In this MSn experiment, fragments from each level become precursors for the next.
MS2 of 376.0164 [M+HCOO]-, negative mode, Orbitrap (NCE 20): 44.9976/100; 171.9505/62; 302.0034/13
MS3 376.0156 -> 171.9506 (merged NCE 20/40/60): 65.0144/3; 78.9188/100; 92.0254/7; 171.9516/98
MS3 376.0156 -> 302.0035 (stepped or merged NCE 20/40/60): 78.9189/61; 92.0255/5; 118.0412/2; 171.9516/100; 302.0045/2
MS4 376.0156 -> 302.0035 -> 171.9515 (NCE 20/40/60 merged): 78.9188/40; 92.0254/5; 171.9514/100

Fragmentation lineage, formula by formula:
C13H11BrN7O2- -(C9H8N4O2)-> C4H3BrN3-
What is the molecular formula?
C12H10BrN7
Tentative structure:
Brc1cnc(NCc2cn(-c3ccncc3)nn2)nc1
